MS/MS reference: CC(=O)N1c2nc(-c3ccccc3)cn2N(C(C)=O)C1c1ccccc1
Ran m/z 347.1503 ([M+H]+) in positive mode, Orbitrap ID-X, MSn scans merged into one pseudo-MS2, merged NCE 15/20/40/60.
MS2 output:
Peak: 56.0368 / 16 | Peak: 89.0384 / 11 (C7H5+) | Peak: 103.0541 / 25 | Peak: 104.0493 / 34 (C7H6N+) | Peak: 159.0790 / 100 (C9H9N3+) | Peak: 201.0897 / 19 (C11H11N3O+) | Peak: 287.1293 / 46 (C18H15N4+) | Peak: 305.1398 / 63 (C18H17N4O+)
